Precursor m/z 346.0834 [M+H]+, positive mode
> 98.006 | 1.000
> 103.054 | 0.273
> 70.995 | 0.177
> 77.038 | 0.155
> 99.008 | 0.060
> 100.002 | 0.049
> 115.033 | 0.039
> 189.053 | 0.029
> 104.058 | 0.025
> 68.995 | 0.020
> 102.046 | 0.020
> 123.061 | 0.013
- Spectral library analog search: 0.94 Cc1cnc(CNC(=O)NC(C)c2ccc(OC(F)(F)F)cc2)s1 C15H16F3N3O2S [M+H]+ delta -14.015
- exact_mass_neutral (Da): 345.0759
- Give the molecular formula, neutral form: C14H14F3N3O2S
- Fragment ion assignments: 115.033 C4H7N2S+; 103.054 C8H7+; 98.006 C4H4NS+; 77.038 C6H5+
- What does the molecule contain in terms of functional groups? urea, benzene ring, thiazole, trifluoromethyl
- Structure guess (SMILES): CC(NC(=O)NCc1cscn1)c1ccc(OC(F)(F)F)cc1
- Which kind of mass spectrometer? Bruker timsTOF Pro 2
- Collision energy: 60 eV
- CCS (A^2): 174.0
